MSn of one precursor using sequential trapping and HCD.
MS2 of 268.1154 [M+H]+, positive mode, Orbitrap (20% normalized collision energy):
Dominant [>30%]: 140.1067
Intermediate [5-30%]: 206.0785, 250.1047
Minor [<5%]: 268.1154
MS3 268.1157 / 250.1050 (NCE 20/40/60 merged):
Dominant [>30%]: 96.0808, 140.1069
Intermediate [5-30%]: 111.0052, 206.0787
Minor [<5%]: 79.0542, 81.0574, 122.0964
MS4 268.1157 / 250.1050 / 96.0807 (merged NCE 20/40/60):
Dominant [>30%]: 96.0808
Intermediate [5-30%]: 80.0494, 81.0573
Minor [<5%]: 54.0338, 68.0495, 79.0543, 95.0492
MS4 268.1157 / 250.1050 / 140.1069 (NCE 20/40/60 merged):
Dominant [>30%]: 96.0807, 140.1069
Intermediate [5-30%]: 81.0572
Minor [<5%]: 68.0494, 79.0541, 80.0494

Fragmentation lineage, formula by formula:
C11H17F3NO3+, minus H2O gives C11H15F3NO2+, minus C5H5F3O2 gives C6H10N+
C11H17F3NO3+, minus H2O gives C11H15F3NO2+, minus C3HF3O gives C8H14NO+
- What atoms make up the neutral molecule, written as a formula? C11H16F3NO3
- Write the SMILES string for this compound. O=C(O)CCC1CCCN(C(=O)CC(F)(F)F)C1
